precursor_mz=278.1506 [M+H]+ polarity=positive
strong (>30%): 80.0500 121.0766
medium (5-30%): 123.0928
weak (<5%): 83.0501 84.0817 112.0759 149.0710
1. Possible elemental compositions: C14H19N3O3 (+2.5 ppm), C13H24ClNO3 (-4.1 ppm), C9H20ClN7O (+5.5 ppm), C11H23N3O3S (-9.7 ppm); 12 CHNOPSFCl formulas within 10 ppm
2. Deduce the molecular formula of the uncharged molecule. C14H19N3O3
3. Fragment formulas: 123.0928 C7H11N2+; 121.0766 C7H9N2+; 80.0500 C5H6N+
4. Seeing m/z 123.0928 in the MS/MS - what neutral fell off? C7H9NO3
5. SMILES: Cc1nc(C)c(C(=O)N2CC(C)C(C(=O)O)C2)nc1C
6. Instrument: Bruker timsTOF Pro 2
7. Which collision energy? 40 eV
